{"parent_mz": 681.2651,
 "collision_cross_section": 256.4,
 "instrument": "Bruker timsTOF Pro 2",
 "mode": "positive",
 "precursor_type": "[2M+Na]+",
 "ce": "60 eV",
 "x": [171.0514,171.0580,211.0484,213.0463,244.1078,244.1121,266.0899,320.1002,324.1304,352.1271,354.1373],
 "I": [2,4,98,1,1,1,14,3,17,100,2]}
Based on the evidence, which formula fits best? C17H19N3O4. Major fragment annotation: 352.1271 C17H19N3NaO4+; 266.0899 C13H13N3NaO2+; 211.0484 C10H8N2NaO2+. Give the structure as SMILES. COC1CN(C(=O)c2ccn(-c3ccccc3)n2)C(C)(C(=O)O)C1.
